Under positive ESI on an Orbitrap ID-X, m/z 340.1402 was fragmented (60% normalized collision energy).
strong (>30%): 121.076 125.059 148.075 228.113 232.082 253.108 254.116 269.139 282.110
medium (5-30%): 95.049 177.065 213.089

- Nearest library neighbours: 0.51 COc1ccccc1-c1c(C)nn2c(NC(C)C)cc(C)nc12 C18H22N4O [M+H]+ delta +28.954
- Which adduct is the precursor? [M+H]+
- Monoisotopic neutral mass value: 339.1331
- Which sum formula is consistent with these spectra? C17H17N5O3
- Determine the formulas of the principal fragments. 232.082 C10H10N5O2+; 95.049 C6H7O+
- Identify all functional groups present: methoxy; benzene ring; imidazole; pyrimidine
- Elucidated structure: COc1cccc(-n2c(C)c(C)n3c4c(=O)[nH]c(=O)n(C)c4nc23)c1
